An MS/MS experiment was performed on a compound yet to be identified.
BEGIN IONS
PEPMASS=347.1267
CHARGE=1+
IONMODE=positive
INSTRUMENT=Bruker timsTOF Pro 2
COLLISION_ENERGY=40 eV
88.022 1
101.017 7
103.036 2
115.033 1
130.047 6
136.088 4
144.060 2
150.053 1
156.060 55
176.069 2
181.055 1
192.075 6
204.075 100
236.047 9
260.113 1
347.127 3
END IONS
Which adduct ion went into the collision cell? [M+H]+. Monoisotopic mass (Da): 346.1188. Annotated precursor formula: C13H18F3N6S+. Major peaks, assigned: 204.075 C8H9F3N3+; 192.075 C7H9F3N3+; 156.060 C6H10N3S+; 136.088 C7H10N3+; 101.017 C3H5N2S+. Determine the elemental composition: C13H17F3N6S. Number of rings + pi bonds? 7. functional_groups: aniline nitrogen, trifluoromethyl. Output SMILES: CCc1nsc(N(C)Cc2nnc3n2CC(C(F)(F)F)CC3)n1.
